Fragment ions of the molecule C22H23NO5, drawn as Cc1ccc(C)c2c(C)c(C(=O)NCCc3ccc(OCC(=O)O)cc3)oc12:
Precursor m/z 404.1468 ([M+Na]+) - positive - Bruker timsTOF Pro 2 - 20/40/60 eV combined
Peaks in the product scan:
86.0604 6
91.0539 3 C7H7+
116.0625 3 C9H8+
131.0858 7 C10H11+
161.0967 4 C11H13O+
176.0704 4 C10H10NO2+
187.0757 43 C12H11O2+
206.1171 9
249.1237 40
372.0813 4
404.1474 100 C22H23NNaO5+
